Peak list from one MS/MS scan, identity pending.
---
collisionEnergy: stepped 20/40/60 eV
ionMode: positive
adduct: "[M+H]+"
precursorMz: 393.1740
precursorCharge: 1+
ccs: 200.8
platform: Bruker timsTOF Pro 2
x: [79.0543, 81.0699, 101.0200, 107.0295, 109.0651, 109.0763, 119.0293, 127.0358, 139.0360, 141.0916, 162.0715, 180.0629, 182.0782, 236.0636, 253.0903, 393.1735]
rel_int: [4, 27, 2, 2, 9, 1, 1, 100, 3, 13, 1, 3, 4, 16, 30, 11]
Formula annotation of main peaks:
253.0903 C11H11F2N4O+; 236.0636 C11H8F2N3O+; 141.0916 C8H13O2+; 127.0358 C7H5F2+; 81.0699 C6H9+
Give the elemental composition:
C19H22F2N4O3
Structure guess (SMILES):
COC(=O)C1CCC(NC(=O)c2nnn(Cc3ccc(F)cc3F)c2C)CC1
